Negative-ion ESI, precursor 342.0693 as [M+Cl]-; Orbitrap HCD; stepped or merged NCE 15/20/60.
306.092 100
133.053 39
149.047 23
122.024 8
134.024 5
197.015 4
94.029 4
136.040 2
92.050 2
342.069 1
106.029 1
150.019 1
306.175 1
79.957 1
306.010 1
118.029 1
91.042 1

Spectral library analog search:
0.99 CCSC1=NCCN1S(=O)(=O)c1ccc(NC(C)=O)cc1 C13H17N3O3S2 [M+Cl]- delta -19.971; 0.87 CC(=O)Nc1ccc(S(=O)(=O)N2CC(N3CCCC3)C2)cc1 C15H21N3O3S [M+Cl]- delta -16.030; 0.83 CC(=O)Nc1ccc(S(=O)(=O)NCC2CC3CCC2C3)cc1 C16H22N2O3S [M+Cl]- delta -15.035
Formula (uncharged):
C14H17N3O3S
Suggested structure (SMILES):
CCc1nc(C)cn1S(=O)(=O)c1ccc(NC(C)=O)cc1
